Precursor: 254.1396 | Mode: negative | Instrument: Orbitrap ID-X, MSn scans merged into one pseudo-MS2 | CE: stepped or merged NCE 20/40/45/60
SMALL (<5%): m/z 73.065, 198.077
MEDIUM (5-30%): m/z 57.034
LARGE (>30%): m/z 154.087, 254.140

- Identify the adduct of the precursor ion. [M-H]-
- MONOISOTOPIC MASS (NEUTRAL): 255.1471
- What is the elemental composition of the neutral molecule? C13H21NO4
- Rings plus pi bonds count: 4
- Which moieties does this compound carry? carboxylic acid; carbamate; piperidine
- Assigned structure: CC(C)(C)OC(=O)N1CC2CCC(C1)C2C(=O)O
